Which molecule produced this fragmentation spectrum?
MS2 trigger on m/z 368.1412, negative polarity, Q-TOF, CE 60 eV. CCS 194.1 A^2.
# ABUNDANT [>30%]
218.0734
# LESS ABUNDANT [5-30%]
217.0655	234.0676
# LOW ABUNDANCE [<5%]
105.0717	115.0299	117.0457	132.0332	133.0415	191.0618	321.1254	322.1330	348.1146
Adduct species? [M-H]-
Monoisotopic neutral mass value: 369.1477
Precursor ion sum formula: C23H18N3O2-
Annotate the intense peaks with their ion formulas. 234.0676 C14H8N3O-, 218.0734 C14H8N3-
m/z 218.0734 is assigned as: C14H8N3-
Mass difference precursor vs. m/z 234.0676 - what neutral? C9H10O
Which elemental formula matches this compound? C23H19N3O2
What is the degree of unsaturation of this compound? 16
Structural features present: amide; phenol; benzene ring
Structure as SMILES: c1(C)cccc(C(=O)Nc2ccccc2-c2nc3ccccc3nc2O)c1C
